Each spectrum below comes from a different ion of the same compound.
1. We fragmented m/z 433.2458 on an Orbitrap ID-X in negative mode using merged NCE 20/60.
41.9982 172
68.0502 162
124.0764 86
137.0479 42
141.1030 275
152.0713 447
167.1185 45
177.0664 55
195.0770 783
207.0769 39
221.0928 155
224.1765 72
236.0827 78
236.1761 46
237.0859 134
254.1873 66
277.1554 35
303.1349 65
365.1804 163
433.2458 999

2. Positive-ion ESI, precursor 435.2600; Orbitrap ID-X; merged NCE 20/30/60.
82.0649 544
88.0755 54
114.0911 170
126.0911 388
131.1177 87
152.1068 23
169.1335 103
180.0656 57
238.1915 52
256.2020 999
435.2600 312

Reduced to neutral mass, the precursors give 434.2531 from 433.2458 as [M-H]-; 434.2527 from 435.2600 as [M+H]+.
1. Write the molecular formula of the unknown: C22H34N4O5
2. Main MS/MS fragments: from the [M+H]+ precursor, 256.2020 C13H26N3O2+; 169.1335 C9H17N2O+; 126.0911 C7H12NO+; 114.0911 C6H12NO+; 82.0649 C5H8N+
3. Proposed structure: COC(=O)c1c(C)[nH]c(C(=O)N2CCC(CC(=O)NCCN3CCOCC3)CC2)c1C
